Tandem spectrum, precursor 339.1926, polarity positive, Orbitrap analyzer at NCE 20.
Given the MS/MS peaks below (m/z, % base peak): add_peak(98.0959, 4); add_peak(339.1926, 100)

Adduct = [M+H]+
Candidate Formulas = C10H23F5N6O (-0.1 ppm), C18H22N6O (-0.5 ppm), C13H22F4N6 (+3.3 ppm); 19 CHNOPSFCl formulas within 5 ppm
Formula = C18H22N6O
Fragments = 98.0959 C6H12N+
Smiles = Cc1cccc(Nc2nc3nonc3nc2N2CCC(C)CC2)c1C
